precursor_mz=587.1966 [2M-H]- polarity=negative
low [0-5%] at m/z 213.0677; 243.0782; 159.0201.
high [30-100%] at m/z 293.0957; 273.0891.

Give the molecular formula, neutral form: C14H15FN2O4. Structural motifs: amide, benzene ring. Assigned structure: O=C(NC1(CF)CCOCC1)c1ccc2oc(=O)[nH]c2c1. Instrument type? Bruker timsTOF Pro 2. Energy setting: stepped 20/40/60 eV. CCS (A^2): 237.4.
